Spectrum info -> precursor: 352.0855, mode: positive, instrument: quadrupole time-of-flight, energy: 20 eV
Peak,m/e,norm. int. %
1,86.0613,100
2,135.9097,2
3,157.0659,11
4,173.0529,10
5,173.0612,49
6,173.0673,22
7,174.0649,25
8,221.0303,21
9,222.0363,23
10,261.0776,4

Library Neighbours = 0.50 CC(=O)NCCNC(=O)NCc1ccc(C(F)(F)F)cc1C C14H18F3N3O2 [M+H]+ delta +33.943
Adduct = [M+H]+
Neutral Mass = 351.0777
Candidate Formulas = C16H17NO6S (+1.6 ppm), C18H14N3O3P (+2.7 ppm), C15H12F3N5S (+4.8 ppm), C8H20F2N5O2PS2 (+5.2 ppm), C16H14FNO7 (+8.0 ppm); 105 CHNOPSFCl formulas within 10 ppm
Formula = C16H17NO6S
Fragments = 157.0659 C11H9O+, 86.0613 C4H8NO+
Groups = carboxylic acid, methoxy, sulfonamide, benzene ring, morpholine
Smiles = COc1ccc(S(=O)(=O)N2CCOCC2C(=O)O)c2ccccc12
